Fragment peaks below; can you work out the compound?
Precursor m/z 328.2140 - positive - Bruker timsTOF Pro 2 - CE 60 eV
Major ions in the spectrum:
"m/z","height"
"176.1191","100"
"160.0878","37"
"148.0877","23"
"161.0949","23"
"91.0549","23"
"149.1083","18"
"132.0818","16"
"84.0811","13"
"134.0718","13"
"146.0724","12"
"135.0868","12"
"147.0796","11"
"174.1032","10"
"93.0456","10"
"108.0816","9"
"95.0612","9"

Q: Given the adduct [M+H]+, what is the neutral mass? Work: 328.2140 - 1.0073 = 327.2067 Da.
Candidates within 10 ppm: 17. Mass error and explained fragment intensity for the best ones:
C15H26FN5O2 -1.0 ppm, 79%
C18H25N5O +2.5 ppm, 96%
C16H30N3O2P -2.6 ppm, 79%
C17H30ClN3O -3.1 ppm, 24%
C15H29N5OS -7.8 ppm, 79%
Since C18H25N5O explains more fragment intensity than any rival, it was chosen (+2.5 ppm, RDBE 9).
Main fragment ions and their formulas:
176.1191 C10H14N3+, loss of C8H12N2O
174.1032 C10H12N3+, loss of C8H14N2O
160.0878 C9H10N3+, loss of C9H16N2O
149.1083 C9H13N2+, loss of C9H13N3O
148.0877 C8H10N3+, loss of C10H16N2O
146.0724 C8H8N3+, loss of C10H18N2O
134.0718 C7H8N3+, loss of C11H18N2O
132.0818 C9H10N+, loss of C9H16N4O
84.0811 C5H10N+, loss of C13H16N4O
This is N-{[(2R,3S)-2-(1-methyl-1H-pyrazol-5-yl)oxolan-3-yl]methyl}-5H,6H,7H,8H,9H-cyclohepta[d]pyrimidin-4-amine (C18H25N5O): Cn1nccc1C1OCCC1CNc1ncnc2c1CCCCC2
